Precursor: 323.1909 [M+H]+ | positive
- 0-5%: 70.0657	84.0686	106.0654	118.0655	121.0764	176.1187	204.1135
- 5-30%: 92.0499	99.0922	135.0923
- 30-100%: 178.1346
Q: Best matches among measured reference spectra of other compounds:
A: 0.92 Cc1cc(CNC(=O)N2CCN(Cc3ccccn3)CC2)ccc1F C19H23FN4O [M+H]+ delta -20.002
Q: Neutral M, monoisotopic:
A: 322.1827
Q: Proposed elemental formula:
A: C16H26N4OS
Q: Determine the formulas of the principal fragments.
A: 178.1346 C10H16N3+; 135.0923 C8H11N2+; 92.0499 C6H6N+
Q: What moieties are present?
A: tertiary amine, urea, thioether, pyridine, piperazine
Q: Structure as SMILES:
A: CCC(CSC)NC(=O)N1CCN(Cc2ccccn2)CC1
Q: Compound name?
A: N-[1-(methylsulfanyl)butan-2-yl]-4-[(pyridin-2-yl)methyl]piperazine-1-carboxamide
Q: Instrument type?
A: Bruker timsTOF Pro 2
Q: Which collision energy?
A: 20/40/60 eV combined
Q: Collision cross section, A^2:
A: 174.7
